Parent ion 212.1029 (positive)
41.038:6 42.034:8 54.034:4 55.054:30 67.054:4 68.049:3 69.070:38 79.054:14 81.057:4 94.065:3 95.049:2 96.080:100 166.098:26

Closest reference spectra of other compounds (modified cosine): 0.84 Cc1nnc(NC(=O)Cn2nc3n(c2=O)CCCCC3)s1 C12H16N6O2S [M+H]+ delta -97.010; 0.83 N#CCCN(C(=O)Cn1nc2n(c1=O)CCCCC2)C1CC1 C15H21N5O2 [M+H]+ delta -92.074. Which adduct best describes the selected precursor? [M+H]+. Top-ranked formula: C9H13N3O3. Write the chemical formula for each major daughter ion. 166.098 C8H12N3O+; 69.070 C5H9+; 67.054 C5H7+; 55.054 C4H7+; 41.038 C3H5+. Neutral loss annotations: CH2O2 (formic acid (or H2O + CO)) to 166.098. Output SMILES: O=C(O)Cn1nc2n(c1=O)CCCCC2. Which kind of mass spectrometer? Orbitrap ID-X. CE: NCE 60%.
